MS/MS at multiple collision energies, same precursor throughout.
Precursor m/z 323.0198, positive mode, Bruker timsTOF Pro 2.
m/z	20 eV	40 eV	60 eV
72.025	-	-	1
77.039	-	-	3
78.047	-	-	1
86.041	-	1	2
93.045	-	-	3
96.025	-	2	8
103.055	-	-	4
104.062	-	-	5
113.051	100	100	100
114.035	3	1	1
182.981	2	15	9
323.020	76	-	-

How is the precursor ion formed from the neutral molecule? [M+H]+. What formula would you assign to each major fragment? 113.051 C5H6FN2+. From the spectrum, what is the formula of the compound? C14H12BrFN2O. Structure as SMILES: Cc1ccc(CC(=O)Nc2ccncc2F)cc1Br.
